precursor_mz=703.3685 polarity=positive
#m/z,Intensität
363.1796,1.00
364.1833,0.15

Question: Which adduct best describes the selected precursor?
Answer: [2M+Na]+
Question: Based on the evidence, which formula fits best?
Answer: C19H24N4O2
Question: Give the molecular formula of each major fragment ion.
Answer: 363.1796 C19H24N4NaO2+
Question: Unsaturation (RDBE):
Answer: 10
Question: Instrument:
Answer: Bruker timsTOF Pro 2
Question: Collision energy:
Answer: 40 eV
Question: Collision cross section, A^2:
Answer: 274.5
